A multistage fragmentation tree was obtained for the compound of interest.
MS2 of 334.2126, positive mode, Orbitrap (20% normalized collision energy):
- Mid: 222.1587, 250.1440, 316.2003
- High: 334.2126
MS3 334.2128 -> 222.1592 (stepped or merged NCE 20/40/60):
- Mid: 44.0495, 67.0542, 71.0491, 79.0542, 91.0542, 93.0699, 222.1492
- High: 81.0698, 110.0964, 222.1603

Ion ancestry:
C18H28N3O3+ -(C6H8O2)-> C12H20N3O+
Adduct	[M+H]+
Formula	C18H27N3O3
Smiles	CC(C)c1noc(C23CCCC2CN(CC2(CC(=O)O)CC2)C3)n1
